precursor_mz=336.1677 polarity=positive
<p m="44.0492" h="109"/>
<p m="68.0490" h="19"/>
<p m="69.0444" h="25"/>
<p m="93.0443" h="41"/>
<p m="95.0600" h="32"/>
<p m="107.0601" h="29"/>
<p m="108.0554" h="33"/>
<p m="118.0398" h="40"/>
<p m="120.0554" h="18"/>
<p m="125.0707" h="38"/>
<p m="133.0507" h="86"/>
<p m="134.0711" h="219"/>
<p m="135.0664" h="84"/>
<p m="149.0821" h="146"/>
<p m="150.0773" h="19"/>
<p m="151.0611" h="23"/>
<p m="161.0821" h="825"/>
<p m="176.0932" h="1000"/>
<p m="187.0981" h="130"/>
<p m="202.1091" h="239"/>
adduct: [M+H]+
candidate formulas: C16H17N9 (-0.8 ppm), C14H26ClN3O4 (-2.3 ppm), C15H29NO3S2 (+4.6 ppm), C15H21F4N3O (-4.9 ppm); 15 CHNOPSFCl formulas within 5 ppm
formula: C16H17N9
fragments: 202.1091 C10H12N5+, 187.0981 C10H11N4+, 176.0932 C8H10N5+, 161.0821 C8H9N4+, 149.0821 C7H9N4+
smiles: Cn1cnc2c(N3CCN(c4ccn5nccc5n4)CC3)ncnc21
instrument: Orbitrap ID-X
collision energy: 60% (normalized)
